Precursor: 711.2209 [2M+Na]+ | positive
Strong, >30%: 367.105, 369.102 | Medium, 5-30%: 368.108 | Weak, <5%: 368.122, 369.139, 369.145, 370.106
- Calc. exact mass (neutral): 344.1152
- What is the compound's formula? C16H17ClN6O
- formula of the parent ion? C32H34Cl2N12NaO2+
- Instrument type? Bruker timsTOF Pro 2
- CE: 20/40/60 eV combined
- CCS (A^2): 247.3
